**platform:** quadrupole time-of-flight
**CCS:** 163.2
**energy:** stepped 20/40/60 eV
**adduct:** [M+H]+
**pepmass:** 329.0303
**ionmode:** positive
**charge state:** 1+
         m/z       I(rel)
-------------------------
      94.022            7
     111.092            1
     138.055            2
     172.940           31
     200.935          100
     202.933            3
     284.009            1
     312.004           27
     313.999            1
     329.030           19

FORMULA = C13H14BrFN2O2
NAME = (3S,4S)-1-(5-bromo-2-fluorobenzoyl)-4-methylpyrrolidine-3-carboxamide
SMILES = CC1CN(C(=O)c2cc(Br)ccc2F)CC1C(N)=O
